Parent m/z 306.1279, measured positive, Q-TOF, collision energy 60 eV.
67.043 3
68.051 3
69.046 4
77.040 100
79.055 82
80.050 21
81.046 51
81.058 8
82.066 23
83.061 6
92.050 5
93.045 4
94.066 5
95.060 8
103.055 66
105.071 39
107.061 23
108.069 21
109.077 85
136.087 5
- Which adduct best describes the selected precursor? [M+H]+
- Possible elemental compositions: C12H20FN3O3S (-1.0 ppm), C15H19N3O2S (+2.7 ppm), C11H19N3O7 (-5.5 ppm); 40 CHNOPSFCl formulas within 10 ppm
- Write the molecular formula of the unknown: C15H19N3O2S
- Proposed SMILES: CCc1ccc(S(=O)(=O)N2Cc3c[nH]nc3C(C)C2)cc1
